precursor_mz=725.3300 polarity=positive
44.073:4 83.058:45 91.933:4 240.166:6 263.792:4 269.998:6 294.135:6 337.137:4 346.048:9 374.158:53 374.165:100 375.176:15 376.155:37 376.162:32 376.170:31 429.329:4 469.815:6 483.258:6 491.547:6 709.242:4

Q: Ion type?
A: [2M+Na]+
Q: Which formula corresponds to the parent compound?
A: C18H26ClN3O2
Q: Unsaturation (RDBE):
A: 7
Q: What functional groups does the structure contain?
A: amide, aryl chloride
Q: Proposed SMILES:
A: CN(Cc1cc(Cl)cn1C)C(=O)C1CCC(NC(=O)C2CC2)CC1
Q: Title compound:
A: N-[(4-chloro-1-methyl-1H-pyrrol-2-yl)methyl]-4-cyclopropaneamido-N-methylcyclohexane-1-carboxamide
Q: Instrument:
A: Bruker timsTOF Pro 2
Q: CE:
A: 60 eV
Q: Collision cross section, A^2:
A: 248.0
